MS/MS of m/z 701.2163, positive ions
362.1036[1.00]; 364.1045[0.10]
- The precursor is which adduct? [2M+Na]+
- Molecular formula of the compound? C16H21NO5S
- Instrument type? Bruker timsTOF Pro 2
- Which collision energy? 40 eV
- CCS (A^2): 240.6
